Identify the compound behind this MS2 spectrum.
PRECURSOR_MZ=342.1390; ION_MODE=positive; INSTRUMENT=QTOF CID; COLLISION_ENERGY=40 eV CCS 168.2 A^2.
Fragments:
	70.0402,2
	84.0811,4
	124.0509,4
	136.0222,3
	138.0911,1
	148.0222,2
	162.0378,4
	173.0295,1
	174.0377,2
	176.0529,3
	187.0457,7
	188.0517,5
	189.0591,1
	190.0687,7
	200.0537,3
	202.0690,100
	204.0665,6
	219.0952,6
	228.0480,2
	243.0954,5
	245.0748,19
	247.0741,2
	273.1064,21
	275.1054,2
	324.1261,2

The [M+H]+ assignment implies a neutral mass of 342.1390 - 1.0073 = 341.1317 Da.
54 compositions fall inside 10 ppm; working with C17H19N5OS (+2.0 ppm; RDBE 11).
The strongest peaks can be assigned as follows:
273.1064 C15H17N2OS+, loss of C2H3N3
245.0748 C13H13N2OS+, loss of C4H7N3
202.0690 C12H12NS+, loss of C5H8N4O
190.0687 C11H12NS+, loss of C6H8N4O
187.0457 C11H9NS+, loss of C6H11N4O
The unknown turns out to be 1-[3-(1,3-benzothiazol-2-yl)piperidin-1-yl]-3-(1H-1,2,4-triazol-1-yl)propan-1-one; its formula is C17H19N5OS and its SMILES is O=C(CCn1cncn1)N1CCCC(c2nc3ccccc3s2)C1.
